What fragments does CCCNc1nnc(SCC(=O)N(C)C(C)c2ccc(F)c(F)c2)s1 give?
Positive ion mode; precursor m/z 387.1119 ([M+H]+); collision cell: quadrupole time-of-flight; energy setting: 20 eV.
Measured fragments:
dominant (> 30 %): 216.027	247.069
intermediate (5–30 %): 141.051	218.023	387.111
minor (≤ 5 %): 140.082	249.065
Ion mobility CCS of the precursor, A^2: 191.9
